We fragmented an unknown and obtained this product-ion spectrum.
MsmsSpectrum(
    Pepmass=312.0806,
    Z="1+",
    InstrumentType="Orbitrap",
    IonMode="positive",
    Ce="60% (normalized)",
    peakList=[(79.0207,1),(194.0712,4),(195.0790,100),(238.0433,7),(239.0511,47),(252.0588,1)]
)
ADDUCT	[M+H]+
FORMULA	C16H13N3O2S
RDBE	12
SMILES	COC(=O)CSc1cc(C)c(C#N)c2nc3ccccc3n12
